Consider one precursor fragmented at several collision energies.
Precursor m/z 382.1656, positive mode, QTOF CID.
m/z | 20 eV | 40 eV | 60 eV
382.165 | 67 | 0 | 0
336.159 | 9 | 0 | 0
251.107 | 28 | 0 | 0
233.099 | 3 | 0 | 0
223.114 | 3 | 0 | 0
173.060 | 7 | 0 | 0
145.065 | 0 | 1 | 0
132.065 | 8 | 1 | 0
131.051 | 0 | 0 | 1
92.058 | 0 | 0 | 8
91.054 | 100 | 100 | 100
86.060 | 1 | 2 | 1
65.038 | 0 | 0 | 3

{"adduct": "[M+H]+", "formula": "C22H23NO5", "smiles": "O=C(O)C1CN(C(=O)C2CC2c2ccc(OCc3ccccc3)cc2)CCO1"}
